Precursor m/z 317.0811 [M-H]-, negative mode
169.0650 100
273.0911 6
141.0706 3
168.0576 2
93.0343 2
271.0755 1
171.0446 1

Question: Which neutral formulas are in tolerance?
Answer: C20H14O4 (-2.6 ppm), C10H18ClF3N4S (-2.8 ppm), C8H12ClFN10O (+4.9 ppm); 37 CHNOPSFCl formulas within 5 ppm
Question: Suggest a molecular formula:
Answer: C20H14O4
Question: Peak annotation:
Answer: 273.0911 C19H13O2-, 169.0650 C12H9O-
Question: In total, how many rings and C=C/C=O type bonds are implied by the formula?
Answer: 14
Question: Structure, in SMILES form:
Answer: O=C(O)c1ccccc1C(=O)c1ccc(O)c(-c2ccccc2)c1
Question: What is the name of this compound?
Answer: Fendizoic acid
Question: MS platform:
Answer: Orbitrap ID-X
Question: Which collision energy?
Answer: 60% (normalized)
